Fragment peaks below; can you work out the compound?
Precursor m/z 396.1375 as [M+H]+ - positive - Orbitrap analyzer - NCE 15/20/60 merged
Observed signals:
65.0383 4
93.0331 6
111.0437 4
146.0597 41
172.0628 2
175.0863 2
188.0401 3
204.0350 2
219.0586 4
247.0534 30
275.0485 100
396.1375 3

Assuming [M+H]+, what neutral mass results? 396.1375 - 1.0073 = 395.1302 Da.
67 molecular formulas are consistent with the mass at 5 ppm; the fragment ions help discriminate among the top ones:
C13H17N9O6 +0.1 ppm, 100%
C21H21N3O3S -0.4 ppm, 100%
C12H23FN7O3PS -0.6 ppm, 100%
Candidates C21H21N3O3S and C13H17N9O6 explain the spectrum equally; C21H21N3O3S is correct (-0.4 ppm, RDBE 13).
Fragment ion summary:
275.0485 C13H11N2O3S+, loss of C8H11N
247.0534 C12H11N2O2S+, loss of C9H11NO
146.0597 C9H8NO+, loss of C12H14N2O2S
93.0331 C6H5O+, loss of C15H17N3O2S
65.0383 C5H5+, loss of C16H17N3O3S
Fragment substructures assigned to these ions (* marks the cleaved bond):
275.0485 *C(=O)CSc1nccn(-c2ccccc2OC)c1=O
247.0534 *CSc1nccn(-c2ccccc2OC)c1=O
146.0597 *C(=O)Nc1cc(C)ccc1C
93.0331 *Oc1ccccc1*
Everything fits c1(C)ccc(C)cc1NC(=O)CSc1nccn(-c2ccccc2OC)c1=O, a C21H21N3O3S molecule.
